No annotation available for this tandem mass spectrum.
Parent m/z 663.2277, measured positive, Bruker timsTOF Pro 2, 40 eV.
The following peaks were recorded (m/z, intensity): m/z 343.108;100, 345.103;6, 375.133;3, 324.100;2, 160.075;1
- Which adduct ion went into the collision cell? [2M+Na]+
- Which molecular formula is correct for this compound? C16H20N2O3S
- Elucidated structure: CC1CN(C(=O)COCc2nc3ccccc3s2)CC(C)O1
